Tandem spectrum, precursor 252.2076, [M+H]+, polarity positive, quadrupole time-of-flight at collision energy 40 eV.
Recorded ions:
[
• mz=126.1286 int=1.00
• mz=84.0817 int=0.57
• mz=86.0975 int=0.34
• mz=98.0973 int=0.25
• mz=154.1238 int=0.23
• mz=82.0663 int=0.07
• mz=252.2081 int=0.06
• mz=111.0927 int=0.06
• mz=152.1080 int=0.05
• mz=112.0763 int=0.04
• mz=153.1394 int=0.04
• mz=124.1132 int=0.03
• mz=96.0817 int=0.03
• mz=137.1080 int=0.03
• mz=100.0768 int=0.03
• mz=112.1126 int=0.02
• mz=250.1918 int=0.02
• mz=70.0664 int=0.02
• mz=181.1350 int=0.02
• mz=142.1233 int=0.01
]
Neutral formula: C14H25N3O
Annotated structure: C(CC)N1CCCC(C(=O)NC(CC)CC#N)C1
